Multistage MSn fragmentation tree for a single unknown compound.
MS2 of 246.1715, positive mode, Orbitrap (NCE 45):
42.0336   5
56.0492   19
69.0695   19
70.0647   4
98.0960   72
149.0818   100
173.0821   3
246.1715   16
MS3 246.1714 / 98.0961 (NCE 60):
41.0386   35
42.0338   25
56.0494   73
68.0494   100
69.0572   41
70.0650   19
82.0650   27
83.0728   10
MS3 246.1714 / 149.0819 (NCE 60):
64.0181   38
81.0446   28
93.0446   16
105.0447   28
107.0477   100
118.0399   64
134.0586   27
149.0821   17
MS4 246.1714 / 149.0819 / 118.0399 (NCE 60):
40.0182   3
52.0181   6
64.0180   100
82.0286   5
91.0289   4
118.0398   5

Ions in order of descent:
C13H20N5+, minus C7H8N4 gives C6H12N+
C13H20N5+, minus C6H11N gives C7H9N4+, minus CH5N gives C6H4N3+
{"adduct": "[M+H]+", "formula": "C13H19N5", "smiles": "CC1CCNCC1N(C)c1ncnc2[nH]ccc12"}
